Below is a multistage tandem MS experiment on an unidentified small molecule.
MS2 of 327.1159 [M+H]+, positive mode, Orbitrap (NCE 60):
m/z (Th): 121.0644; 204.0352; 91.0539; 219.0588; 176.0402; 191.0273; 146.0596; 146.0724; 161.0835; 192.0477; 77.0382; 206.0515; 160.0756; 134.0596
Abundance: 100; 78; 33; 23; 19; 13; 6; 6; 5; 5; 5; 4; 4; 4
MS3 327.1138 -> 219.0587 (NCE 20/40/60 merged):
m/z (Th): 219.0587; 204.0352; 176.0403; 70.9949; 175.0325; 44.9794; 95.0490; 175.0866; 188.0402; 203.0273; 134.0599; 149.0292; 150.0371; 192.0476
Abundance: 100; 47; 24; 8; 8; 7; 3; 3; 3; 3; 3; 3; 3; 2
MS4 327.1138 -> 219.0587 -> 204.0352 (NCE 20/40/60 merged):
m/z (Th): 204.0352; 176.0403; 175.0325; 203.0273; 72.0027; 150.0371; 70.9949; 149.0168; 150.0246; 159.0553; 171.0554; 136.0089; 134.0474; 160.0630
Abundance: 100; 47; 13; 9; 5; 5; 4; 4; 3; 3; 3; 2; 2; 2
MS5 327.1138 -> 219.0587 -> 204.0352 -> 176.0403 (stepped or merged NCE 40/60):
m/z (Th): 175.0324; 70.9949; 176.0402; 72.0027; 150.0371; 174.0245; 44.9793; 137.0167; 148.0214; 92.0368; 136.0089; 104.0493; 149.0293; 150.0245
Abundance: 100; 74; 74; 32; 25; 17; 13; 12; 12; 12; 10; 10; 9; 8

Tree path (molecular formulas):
C18H19N2O2S+ -(C7H8O)-> C11H11N2OS+ -(CH3)-> C10H8N2OS+ -(CO)-> C9H8N2S+
Question: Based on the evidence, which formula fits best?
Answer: C18H18N2O2S
Question: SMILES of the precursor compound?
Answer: c1(OC)cccc(Cc2csc(Nc3ccc(OC)cc3)n2)c1
